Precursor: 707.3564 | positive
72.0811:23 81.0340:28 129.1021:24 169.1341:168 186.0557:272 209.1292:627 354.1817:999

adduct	[2M+H]+
formula	C20H23N3O3
fragments	354.1817 C20H24N3O3+; 209.1292 C11H17N2O2+; 186.0557 C11H8NO2+; 169.1341 C9H17N2O+
smiles	O=c1ccn(CC(=O)N(CCN(C)C)Cc2ccco2)c2ccccc12
instrument	Bruker timsTOF Pro 2
collision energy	20/40/60 eV combined
ccs	278.4
